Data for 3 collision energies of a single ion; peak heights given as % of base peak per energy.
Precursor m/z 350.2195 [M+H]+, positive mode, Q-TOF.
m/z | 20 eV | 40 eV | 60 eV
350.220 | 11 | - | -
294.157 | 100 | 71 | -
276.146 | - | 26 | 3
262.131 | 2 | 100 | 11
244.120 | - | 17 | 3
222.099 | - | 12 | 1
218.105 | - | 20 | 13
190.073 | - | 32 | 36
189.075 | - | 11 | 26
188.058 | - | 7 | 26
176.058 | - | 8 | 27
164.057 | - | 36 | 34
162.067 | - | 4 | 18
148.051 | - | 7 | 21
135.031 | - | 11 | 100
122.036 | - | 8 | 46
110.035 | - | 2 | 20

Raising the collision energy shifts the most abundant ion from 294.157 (C13H20N5O3+) to 135.031 (C5H3N4O+).
{"formula": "C17H27N5O3", "name": "1-tert-butyl-6-[6-(methoxymethyl)-2,2-dimethylmorpholin-4-yl]-1H,4H,5H-pyrazolo[3,4-d]pyrimidin-4-one", "smiles": "COCC1CN(c2nc3c(cnn3C(C)(C)C)c(=O)[nH]2)CC(C)(C)O1"}
